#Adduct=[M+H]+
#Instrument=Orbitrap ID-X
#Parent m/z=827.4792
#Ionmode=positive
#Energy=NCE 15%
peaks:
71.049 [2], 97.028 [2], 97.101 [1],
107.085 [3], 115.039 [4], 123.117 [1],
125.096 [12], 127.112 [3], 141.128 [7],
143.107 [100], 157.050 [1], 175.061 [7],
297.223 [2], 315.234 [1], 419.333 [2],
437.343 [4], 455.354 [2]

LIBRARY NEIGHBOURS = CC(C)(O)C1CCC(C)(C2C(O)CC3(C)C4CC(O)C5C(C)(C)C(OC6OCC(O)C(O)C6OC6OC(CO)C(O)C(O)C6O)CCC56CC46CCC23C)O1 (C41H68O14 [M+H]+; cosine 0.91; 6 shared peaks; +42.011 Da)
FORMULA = C43H70O15
PRECURSOR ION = C43H71O15+
SMILES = CC(=O)OC1C(O)COC(OC2CCC34CC35CCC3(C)C(C6(C)CCC(C(C)(C)O)O6)C(O)CC3(C)C5CC(OC3OC(CO)C(O)C(O)C3O)C4C2(C)C)C1O
NAME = Isoastragaloside II
